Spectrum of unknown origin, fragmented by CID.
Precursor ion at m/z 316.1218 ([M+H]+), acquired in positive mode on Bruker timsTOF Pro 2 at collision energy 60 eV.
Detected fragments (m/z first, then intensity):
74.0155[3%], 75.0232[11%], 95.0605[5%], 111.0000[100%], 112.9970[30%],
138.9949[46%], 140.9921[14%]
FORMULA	C17H18ClN3O
GROUPS	amide; aniline nitrogen; benzene ring; pyridine; piperidine; aryl chloride
SMILES	O=C(c1cccc(Cl)c1)N1CCC(Nc2cccnc2)CC1
